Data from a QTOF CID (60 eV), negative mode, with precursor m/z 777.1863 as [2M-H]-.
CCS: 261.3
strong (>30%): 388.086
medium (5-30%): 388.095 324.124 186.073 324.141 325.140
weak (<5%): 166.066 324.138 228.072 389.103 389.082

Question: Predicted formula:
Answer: C17H16FN5O3S
Question: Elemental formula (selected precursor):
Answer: C34H31F2N10O6S2-
Question: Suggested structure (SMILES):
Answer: Cn1ncnc1CNC(=O)c1ccc(S(=O)(=O)Nc2ccccc2F)cc1
